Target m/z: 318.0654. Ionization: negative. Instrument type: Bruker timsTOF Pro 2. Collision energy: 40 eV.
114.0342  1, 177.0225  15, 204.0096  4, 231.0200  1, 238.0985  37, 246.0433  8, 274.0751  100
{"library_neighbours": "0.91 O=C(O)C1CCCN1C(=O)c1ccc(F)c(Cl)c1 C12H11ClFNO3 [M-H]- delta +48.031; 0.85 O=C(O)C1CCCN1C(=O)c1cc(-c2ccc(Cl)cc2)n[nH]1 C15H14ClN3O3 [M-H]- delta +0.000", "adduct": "[M-H]-", "formula": "C15H14ClN3O3", "smiles": "O=C(O)C1CCCN1C(=O)c1cc(-c2ccccc2Cl)[nH]n1"}
